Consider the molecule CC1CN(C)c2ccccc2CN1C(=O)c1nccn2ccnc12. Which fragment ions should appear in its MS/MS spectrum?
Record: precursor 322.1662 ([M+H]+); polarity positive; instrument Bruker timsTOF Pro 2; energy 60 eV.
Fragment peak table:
Major (> 30 %)	91.055 [C7H7+],118.041 [C6H4N3+],118.066 [C8H8N+],134.097 [C9H12N+],144.082 [C10H10N+],145.052 [C7H5N4+]
Moderate (5–30 %)	130.067 [C9H8N+],132.081 [C9H10N+]
CCS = 172.6
